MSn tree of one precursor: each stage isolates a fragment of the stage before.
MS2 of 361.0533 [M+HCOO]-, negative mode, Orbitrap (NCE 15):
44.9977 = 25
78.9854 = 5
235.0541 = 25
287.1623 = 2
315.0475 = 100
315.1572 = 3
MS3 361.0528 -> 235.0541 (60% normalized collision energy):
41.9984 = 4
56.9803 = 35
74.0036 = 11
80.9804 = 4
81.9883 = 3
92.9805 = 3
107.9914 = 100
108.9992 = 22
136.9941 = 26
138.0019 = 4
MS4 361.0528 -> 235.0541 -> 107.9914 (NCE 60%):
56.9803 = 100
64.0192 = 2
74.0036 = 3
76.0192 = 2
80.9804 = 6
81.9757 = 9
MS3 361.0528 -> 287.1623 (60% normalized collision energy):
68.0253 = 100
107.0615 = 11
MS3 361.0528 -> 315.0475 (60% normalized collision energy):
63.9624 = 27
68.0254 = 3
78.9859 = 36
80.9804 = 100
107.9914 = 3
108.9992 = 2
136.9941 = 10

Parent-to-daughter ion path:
C13H17N2O6S2- -(C2H6O4S)-> C11H11N2O2S- -(C6H9NO2)-> C5H2NS-
C13H17N2O6S2- -(CH2O2)-> C12H15N2O4S2-
Q: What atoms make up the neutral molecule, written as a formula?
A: C12H16N2O4S2
Q: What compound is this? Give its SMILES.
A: CS(=O)(=O)c1cc(C(=O)NCC(=O)N2CCCC2)cs1
